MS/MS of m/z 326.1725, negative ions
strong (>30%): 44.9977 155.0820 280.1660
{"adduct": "[M+HCOO]-", "neutral_mass": "281.1739", "formula": "C14H23N3O3", "fragments": "280.1660 C14H22N3O3-, 155.0820 C7H11N2O2-", "neutral_losses": "CH2O2 (formic acid from the adduct) to 280.1660", "groups": "lactam; urea; piperidine", "name": "N-cyclohexyl-3-oxo-1-oxa-4,8-diazaspiro[4.5]decane-8-carboxamide", "smiles": "C1CN(C(=O)NC2CCCCC2)CCC12NC(=O)CO2", "instrument": "Orbitrap ID-X", "collision_energy": "NCE 15"}
